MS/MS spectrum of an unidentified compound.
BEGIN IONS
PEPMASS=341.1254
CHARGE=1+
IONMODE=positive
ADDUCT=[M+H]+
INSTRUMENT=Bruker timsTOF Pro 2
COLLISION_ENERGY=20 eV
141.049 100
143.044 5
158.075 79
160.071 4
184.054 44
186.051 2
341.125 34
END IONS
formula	C15H18F2N4OS
smiles	CN(C)c1nc(CNC(=O)NCCc2c(F)cccc2F)cs1
